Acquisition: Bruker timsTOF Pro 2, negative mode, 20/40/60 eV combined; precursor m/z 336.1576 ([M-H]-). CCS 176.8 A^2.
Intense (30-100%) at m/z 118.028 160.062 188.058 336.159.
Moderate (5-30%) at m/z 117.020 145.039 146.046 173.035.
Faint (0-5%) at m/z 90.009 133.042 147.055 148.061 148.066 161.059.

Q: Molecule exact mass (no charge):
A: 337.1651
Q: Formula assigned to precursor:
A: C17H18N7O-
Q: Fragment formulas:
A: 188.058 C8H6N5O-, 173.035 C7H3N5O-, 160.062 C7H6N5-, 146.046 C6H4N5-, 117.020 C5HN4-
Q: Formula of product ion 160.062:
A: C7H6N5-
Q: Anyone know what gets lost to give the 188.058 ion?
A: C9H12N2
Q: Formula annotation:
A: C17H19N7O
Q: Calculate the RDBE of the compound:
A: 12
Q: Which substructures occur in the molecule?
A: amide; aniline nitrogen; pyridine; imidazole; pyrimidine
Q: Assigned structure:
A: CN(CC(=O)N(Cc1ccccn1)C1CC1)c1ncnc2nc[nH]c12
